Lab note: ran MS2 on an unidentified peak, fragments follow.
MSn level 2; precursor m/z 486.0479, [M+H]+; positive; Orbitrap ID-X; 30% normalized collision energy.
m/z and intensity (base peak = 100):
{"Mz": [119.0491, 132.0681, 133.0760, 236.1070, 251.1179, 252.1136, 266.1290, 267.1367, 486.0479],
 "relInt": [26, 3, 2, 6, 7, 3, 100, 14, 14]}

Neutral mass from [M+H]+: 486.0479 - 1.0073 = 485.0406 Da.
The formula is C22H20BrN3O3S (-0.5 ppm, RDBE 14).
Product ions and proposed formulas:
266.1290 C16H16N3O+, loss of C6H5BrO2S
251.1179 C16H15N2O+, loss of C6H6BrNO2S
236.1070 C16H14NO+, loss of C6H7BrN2O2S
132.0681 C8H8N2+, loss of C14H13BrNO3S
119.0491 C8H7O+, loss of C14H14BrN3O2S
Identified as CC(=NNS(=O)(=O)c1ccc(Br)cc1)c1ccc(NC(=O)c2ccccc2C)cc1 (molecular formula C22H20BrN3O3S).
